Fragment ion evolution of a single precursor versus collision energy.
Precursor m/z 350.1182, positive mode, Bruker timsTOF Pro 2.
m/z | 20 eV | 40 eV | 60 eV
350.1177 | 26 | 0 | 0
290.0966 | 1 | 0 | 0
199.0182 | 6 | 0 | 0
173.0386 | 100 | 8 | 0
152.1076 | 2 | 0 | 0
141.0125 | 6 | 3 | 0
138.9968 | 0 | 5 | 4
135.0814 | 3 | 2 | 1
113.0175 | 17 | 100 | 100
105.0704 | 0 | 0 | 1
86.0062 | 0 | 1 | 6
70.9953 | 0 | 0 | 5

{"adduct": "[M+H]+", "fragments": "113.0175 C4H5N2S+", "formula": "C16H19N3O4S", "smiles": "COC(=O)Cc1csc(NC(=O)NCCc2ccc(OC)cc2)n1"}
